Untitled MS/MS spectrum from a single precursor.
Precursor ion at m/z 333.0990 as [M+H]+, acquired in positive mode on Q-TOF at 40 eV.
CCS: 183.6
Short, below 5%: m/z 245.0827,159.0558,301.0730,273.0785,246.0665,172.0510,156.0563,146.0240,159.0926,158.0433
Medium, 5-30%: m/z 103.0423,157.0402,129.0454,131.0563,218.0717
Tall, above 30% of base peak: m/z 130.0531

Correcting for [M+H]+, the parent compound comes out at 333.0990 - 1.0073 = 332.0917 Da.
Accurate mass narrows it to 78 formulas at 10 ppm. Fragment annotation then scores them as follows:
C15H13FN4O4 -1.1 ppm, 93%
C9H14FN8O3P +2.0 ppm, 99%
C18H12N4O3 +2.4 ppm, 100%
C10H16N6O5S +4.3 ppm, 93%
C9H17N8O2PS -4.7 ppm, 95%
Parsimony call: C18H12N4O3 (+2.4 ppm, RDBE 15) beats C9H14FN8O3P, which covers the fragments equally but needs more heteroatom kinds.
The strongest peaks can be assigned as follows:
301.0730 C17H9N4O2+, loss of methanol (CH4O)
273.0785 C16H9N4O+, loss of C2H4O2
245.0827 C15H9N4+, loss of C3H4O3
159.0558 C9H7N2O+, loss of C9H6N2O2
157.0402 C9H5N2O+, loss of C9H8N2O2
130.0531 C8H6N2+, loss of C10H7N2O3
129.0454 C8H5N2+, loss of C10H8N2O3
These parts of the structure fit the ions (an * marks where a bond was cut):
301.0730 *C(=O)c1cccc(-c2noc(-c3ccnc4ccncc34)n2)c1
273.0785 *c1cccc(-c2noc(-c3ccnc4ccncc34)n2)c1
130.0531 *c1ccnc2ccncc12
129.0454 *c1ccnc2ccncc12
Pretty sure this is COC(=O)c1cccc(-c2noc(-c3ccnc4ccncc34)n2)c1 - formula checks out as C18H12N4O3.
